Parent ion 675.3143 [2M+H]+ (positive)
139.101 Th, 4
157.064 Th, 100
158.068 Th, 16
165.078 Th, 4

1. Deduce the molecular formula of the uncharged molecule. C18H19N5O2
2. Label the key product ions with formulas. 165.078 C7H9N4O+; 157.064 C11H9O+
3. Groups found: urea; benzene ring; furan
4. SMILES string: O=C(NCc1nnc2n1CCC2)NC(c1ccccc1)c1ccco1
5. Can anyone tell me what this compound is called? 1-[(furan-2-yl)(phenyl)methyl]-3-({5H,6H,7H-pyrrolo[2,1-c][1,2,4]triazol-3-yl}methyl)urea
6. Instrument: Bruker timsTOF Pro 2
7. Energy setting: 60 eV
8. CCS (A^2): 249.6
